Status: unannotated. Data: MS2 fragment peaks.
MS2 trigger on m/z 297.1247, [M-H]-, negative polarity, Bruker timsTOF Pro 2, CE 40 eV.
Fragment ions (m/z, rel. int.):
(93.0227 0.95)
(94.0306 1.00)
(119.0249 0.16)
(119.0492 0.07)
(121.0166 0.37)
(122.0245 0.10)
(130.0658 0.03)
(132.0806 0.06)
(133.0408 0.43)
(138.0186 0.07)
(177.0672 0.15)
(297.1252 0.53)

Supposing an [M-H]- ion, M works out to 297.1247 + 1.0073 = 298.1320 Da.
Of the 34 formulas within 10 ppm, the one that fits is C17H18N2O3 (+0.8 ppm, RDBE 10).
My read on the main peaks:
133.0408 C7H5N2O-, loss of C10H12O2
121.0166 C6H3NO2-, loss of C11H14NO
119.0249 C6H3N2O-, loss of C11H14O2
94.0306 C5H4NO-, loss of C12H13NO2
93.0227 C5H3NO-, loss of C12H14NO2
What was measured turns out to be CC1CN(C(=O)c2ccc(O)nc2)C(c2ccccc2)CO1, i.e. C17H18N2O3.
